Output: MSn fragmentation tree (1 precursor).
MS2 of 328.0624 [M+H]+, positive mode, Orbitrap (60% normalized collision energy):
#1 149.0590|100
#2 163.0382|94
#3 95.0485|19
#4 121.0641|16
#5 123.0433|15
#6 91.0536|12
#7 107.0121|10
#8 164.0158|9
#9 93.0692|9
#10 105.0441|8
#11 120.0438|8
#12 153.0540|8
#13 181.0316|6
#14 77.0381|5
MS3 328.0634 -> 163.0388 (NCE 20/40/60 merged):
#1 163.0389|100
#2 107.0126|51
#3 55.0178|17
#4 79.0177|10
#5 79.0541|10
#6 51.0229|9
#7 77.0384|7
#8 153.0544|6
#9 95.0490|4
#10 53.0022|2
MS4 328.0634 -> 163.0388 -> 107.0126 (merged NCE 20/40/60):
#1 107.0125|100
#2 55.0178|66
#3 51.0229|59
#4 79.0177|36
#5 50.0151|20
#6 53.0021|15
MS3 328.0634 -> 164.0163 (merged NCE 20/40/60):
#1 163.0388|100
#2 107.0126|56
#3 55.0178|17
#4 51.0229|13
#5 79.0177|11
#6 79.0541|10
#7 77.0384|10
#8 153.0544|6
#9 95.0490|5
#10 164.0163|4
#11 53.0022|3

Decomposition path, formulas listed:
C17H14NO4S+ -(C8H7NOS)-> C9H7O3+ -(C3H4O)-> C6H3O2+
C17H14NO4S+ -(C9H8O3)-> C8H6NOS+
1. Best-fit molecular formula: C17H13NO4S
2. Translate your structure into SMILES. O=C(CSc1nc2ccccc2o1)c1ccc2c(c1)OCCO2
